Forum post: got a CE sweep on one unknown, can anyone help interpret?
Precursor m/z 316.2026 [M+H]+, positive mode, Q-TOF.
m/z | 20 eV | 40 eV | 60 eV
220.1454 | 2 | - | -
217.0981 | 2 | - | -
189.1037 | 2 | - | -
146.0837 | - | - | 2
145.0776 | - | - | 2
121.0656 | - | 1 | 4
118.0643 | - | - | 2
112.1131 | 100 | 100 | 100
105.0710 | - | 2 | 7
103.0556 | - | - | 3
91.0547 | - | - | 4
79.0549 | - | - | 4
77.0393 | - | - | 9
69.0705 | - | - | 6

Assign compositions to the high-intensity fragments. 112.1131 C7H14N+. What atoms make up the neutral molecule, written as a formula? C18H25N3O2. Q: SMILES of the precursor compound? Cc1cc(C)cc(OCc2noc(CN(C)C3CCCC3)n2)c1. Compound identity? N-({3-[(3,5-dimethylphenoxy)methyl]-1,2,4-oxadiazol-5-yl}methyl)-N-methylcyclopentanamine.
